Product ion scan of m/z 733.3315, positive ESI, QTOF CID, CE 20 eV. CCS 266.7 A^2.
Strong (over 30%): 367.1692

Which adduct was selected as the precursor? [2M+H]+. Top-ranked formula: C18H26N2O4S.
